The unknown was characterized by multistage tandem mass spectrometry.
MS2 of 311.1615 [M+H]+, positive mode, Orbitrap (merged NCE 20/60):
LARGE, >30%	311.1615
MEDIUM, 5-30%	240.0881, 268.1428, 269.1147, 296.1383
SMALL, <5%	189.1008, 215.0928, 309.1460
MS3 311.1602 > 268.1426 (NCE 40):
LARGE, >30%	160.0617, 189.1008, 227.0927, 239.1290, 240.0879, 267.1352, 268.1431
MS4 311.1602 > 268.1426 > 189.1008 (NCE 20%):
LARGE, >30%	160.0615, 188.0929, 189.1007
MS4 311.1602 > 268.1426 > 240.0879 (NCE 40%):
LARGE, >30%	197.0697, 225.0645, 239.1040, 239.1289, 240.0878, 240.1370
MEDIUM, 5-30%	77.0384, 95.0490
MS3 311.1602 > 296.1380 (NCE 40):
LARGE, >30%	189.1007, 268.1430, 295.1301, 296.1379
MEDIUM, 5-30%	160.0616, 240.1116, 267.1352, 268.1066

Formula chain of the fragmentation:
C16H19N6O+ -(C2H3O)-> C14H16N6+ -(C5H5N)-> C9H11N5+
C16H19N6O+ -(CH3)-> C15H16N6O+
{"formula": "C16H18N6O", "smiles": "c1n[nH]c2nc(N3CCCC3)nc(Nc3ccc(OC)cc3)c12"}
